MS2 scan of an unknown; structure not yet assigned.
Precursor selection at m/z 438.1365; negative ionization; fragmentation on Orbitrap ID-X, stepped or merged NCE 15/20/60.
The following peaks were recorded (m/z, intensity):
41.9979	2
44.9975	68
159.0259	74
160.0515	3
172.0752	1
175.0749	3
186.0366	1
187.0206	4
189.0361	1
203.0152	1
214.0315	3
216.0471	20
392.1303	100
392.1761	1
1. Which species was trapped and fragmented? [M+HCOO]-
2. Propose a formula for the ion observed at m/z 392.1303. C23H22NO3S-
3. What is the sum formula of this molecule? C23H23NO3S
4. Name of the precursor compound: N-[(1-hydroxy-6-methoxy-1,2,3,4-tetrahydronaphthalen-1-yl)methyl]-4-(thiophen-3-yl)benzamide
5. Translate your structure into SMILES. COc1ccc2c(c1)CCCC2(O)CNC(=O)c1ccc(-c2ccsc2)cc1
